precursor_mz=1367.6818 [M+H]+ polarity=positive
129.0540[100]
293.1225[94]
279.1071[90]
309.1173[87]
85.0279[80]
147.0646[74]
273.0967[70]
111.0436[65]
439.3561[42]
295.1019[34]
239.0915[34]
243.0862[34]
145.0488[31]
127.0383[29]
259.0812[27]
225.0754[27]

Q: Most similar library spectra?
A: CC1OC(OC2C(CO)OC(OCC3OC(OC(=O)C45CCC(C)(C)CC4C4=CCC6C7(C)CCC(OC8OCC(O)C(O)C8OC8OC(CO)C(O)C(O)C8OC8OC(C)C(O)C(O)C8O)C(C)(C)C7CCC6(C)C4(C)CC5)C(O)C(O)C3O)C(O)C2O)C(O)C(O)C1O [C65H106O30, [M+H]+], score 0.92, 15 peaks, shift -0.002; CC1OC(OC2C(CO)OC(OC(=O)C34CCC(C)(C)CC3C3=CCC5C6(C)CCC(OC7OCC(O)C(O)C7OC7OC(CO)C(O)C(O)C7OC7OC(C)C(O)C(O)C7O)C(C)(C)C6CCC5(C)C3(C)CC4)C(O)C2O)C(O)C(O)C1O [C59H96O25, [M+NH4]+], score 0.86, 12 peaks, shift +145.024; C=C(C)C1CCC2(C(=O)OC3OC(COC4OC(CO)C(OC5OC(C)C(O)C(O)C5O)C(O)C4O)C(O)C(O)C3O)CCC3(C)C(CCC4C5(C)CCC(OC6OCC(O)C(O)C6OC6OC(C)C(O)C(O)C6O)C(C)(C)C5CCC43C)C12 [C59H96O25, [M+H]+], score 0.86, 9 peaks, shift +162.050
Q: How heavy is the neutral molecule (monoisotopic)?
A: 1366.6769
Q: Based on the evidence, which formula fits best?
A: C65H106O30
Q: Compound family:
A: Lipids and lipid-like molecules > Prenol lipids
Q: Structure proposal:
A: CC1OC(OC2C(CO)OC(OCC3OC(OC(=O)C45CCC(C)(C)CC4C4=CCC6C7(C)CCC(OC8OCC(OC9OC(CO)C(O)C(O)C9O)C(O)C8OC8OC(C)C(O)C(O)C8O)C(C)(C)C7CCC6(C)C4(C)CC5)C(O)C(O)C3O)C(O)C2O)C(O)C(O)C1O
Q: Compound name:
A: Hederacolchiside E
Q: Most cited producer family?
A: Araliaceae
Q: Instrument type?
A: Orbitrap ID-X
Q: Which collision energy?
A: NCE 20
